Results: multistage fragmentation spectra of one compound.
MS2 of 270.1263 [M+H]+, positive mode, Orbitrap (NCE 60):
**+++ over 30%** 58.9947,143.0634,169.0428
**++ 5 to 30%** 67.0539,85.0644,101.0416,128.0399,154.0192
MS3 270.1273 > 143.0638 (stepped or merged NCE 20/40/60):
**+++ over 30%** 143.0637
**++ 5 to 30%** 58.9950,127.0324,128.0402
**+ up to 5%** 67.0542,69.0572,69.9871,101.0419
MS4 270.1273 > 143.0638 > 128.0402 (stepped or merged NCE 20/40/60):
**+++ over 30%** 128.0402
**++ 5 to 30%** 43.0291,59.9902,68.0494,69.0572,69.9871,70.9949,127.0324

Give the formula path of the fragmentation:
C12H20N3O2S+ -(C6H9NO2)-> C6H11N2S+ -(CH3)-> C5H8N2S+
Formula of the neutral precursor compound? C12H19N3O2S. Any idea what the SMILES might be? CCc1nc(NC(=O)NCC2CCCO2)sc1C.
